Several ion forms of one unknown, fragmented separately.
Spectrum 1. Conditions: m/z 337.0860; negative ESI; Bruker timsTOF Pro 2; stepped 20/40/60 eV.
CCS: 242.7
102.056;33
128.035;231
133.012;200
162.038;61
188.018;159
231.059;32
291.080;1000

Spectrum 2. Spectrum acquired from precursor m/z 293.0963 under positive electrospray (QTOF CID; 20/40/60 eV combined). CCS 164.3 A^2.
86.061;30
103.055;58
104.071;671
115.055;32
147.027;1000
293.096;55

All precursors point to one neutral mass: 292.0878 from 337.0860 as [M+HCOO]-, 292.0890 from 293.0963 as [M+H]+.
Question: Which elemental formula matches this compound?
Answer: C14H16N2O3S
Question: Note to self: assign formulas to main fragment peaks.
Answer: from the [M+HCOO]- precursor, 291.080 C14H15N2O3S-, 188.018 C10H6NOS-, 162.038 C9H8NS-, 133.012 C8H5S-, 128.035 C5H6NO3-
Question: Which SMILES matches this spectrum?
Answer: O=C(NCc1cc2ccccc2s1)NC1COCC1O
